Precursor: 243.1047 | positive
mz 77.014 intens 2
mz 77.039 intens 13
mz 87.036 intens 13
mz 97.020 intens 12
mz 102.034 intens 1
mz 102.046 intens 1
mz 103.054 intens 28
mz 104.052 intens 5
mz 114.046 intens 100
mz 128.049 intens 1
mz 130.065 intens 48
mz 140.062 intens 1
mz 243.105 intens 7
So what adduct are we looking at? [M+H]+. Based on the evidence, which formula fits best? C13H11FN4. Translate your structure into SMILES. CC(Nc1ncc(F)cn1)c1ccc(C#N)cc1. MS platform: Bruker timsTOF Pro 2. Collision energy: 20/40/60 eV combined. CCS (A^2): 156.7.
